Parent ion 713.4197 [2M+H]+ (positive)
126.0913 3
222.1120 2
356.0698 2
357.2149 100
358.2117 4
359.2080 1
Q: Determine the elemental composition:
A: C17H24N8O
Q: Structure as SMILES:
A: Cn1cncc1C1C(CNc2ncnc3c2cnn3C)OCCN1CC
Q: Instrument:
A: Bruker timsTOF Pro 2
Q: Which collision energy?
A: 20 eV
Q: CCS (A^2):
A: 255.3
